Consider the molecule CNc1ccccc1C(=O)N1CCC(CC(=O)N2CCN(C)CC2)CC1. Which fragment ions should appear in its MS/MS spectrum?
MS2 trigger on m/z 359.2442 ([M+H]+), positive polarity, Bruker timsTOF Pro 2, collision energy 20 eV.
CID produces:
```
134.060|77
208.181|5
226.192|22
252.171|10
359.245|100
```
Collision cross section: 186.0
